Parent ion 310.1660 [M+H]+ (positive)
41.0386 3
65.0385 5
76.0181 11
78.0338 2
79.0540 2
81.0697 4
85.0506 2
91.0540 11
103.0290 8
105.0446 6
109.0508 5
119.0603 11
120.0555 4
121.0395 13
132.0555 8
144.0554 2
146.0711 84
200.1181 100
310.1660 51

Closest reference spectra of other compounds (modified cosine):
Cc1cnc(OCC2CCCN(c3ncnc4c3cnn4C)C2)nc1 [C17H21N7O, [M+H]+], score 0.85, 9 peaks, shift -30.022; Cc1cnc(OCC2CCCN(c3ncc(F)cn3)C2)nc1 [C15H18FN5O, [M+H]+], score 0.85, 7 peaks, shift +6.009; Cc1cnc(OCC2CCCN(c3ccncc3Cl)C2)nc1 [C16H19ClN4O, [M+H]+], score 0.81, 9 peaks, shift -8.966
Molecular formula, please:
C17H19N5O
What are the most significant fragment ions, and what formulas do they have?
200.1181 C12H14N3+, 146.0711 C8H8N3+, 132.0555 C7H6N3+, 121.0395 C6H5N2O+, 119.0603 C7H7N2+, 105.0446 C6H5N2+, 103.0290 C6H3N2+, 76.0181 C5H2N+
Report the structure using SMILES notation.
Cc1cnc(OCC2CCCN(c3ccc(C#N)cn3)C2)nc1
Instrument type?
Orbitrap ID-X, MSn scans merged into one pseudo-MS2
Which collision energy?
NCE 20/30/40/60 merged
